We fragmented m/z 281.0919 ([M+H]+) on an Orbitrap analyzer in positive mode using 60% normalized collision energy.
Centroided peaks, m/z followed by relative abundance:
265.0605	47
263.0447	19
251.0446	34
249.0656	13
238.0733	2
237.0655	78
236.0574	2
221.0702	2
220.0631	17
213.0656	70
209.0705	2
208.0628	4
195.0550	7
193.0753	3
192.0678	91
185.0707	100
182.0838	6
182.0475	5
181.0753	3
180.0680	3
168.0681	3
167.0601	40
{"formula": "C16H12N2O3", "class": "Alkaloids and derivatives / Indolonaphthyridine alkaloids", "np_class": "Alkaloids > Tryptophan alkaloids > Carboline alkaloids", "smiles": "COc1c(OC)c2nccc3c4ccccc4n(c1=O)c23", "name": "4,5-DIMETHOXYCANTHIN-6-ONE", "main_family": "Simaroubaceae"}
